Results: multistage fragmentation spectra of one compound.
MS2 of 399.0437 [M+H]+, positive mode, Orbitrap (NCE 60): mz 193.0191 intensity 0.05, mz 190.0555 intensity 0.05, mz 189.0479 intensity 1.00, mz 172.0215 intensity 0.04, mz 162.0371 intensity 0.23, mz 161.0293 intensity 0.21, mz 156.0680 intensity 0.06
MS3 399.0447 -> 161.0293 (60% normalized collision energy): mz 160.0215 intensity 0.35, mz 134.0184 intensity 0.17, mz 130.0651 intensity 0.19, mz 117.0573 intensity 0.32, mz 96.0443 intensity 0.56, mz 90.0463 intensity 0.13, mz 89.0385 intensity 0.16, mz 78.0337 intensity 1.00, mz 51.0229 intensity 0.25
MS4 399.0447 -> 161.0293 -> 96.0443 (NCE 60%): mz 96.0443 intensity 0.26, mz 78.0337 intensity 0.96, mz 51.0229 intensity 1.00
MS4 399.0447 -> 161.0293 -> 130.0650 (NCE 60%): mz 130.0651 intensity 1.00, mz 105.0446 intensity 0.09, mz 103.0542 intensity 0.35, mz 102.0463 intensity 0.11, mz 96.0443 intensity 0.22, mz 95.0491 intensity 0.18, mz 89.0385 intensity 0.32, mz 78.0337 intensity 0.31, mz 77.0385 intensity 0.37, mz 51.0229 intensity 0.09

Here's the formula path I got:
C17H14F3N2O2S2+ -(C8H7F3NO2S)-> C9H7NS+
FORMULA	C17H13F3N2O2S2
SMILES	O=S(=O)(NCc1ccnc(-c2ccsc2)c1)c1ccccc1C(F)(F)F
